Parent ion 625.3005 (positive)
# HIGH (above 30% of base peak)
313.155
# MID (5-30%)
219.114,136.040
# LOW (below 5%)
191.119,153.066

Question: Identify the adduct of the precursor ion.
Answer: [2M+H]+
Question: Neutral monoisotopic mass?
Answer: 312.1474
Question: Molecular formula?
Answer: C18H20N2O3
Question: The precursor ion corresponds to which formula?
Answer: C36H41N4O6+
Question: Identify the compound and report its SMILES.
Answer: Cn1ccc(C(=O)NC2CCCC2Oc2ccccc2)cc1=O
Question: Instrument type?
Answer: Bruker timsTOF Pro 2
Question: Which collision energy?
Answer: 40 eV
Question: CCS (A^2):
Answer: 243.5
